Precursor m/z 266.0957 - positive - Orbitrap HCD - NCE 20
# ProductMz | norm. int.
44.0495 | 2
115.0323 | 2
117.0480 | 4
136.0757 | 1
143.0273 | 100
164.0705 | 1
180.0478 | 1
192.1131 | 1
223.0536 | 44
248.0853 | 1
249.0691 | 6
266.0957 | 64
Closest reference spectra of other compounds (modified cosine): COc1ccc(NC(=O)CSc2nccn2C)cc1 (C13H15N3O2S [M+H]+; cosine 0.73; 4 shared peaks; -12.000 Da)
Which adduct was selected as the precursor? [M+H]+
Anyone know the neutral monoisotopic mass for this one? 265.0885
Possible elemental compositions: C12H15N3O2S (-0.3 ppm), C6H14F3N3O5 (-0.5 ppm), C11H17ClFNO3 (+1.2 ppm), C10H9F2N7 (-1.2 ppm); 11 CHNOPSFCl formulas within 5 ppm
Formula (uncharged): C12H15N3O2S
Identify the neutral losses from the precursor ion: H3N (ammonia) to 249.0691
Functional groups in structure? amide, methoxy, thioether, benzene ring
Best-matching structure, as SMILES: COc1ccc(NC(=O)CSC2=NCCN2)cc1
Proposed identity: 2-(4,5-dihydro-1H-imidazol-2-ylsulfanyl)-N-(4-methoxyphenyl)acetamide
